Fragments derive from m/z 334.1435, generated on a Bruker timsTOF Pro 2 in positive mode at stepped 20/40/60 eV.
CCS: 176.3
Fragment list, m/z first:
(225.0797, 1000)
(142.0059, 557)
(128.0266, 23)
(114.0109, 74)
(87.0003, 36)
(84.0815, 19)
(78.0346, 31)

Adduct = [M+H]+
Formula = C16H20ClN5O
Smiles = O=C(c1cc(Cl)cn1C)N1CCCC1Cn1cc(C2CC2)nn1
Name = 1-{[(2S)-1-(4-chloro-1-methyl-1H-pyrrole-2-carbonyl)pyrrolidin-2-yl]methyl}-4-cyclopropyl-1H-1,2,3-triazole
